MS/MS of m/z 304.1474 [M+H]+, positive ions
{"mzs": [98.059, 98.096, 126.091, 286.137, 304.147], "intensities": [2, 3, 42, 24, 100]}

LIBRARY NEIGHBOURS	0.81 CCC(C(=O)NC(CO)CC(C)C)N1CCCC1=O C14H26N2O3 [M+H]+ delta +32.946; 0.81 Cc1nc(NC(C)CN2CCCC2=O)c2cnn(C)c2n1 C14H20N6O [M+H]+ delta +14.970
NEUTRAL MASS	303.1405
CANDIDATE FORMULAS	C14H23FNO3P (+0.5 ppm), C16H21N3OS (-1.4 ppm), C10H20F3N3O4 (-1.5 ppm), C18H22ClNO (+3.7 ppm), C17H22NO2P (+4.3 ppm); 13 CHNOPSFCl formulas within 5 ppm
FORMULA	C16H21N3OS
SMILES	CCc1cccc2sc(NCCCN3CCCC3=O)nc12
INSTRUMENT	Orbitrap ID-X
COLLISION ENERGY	20% (normalized)
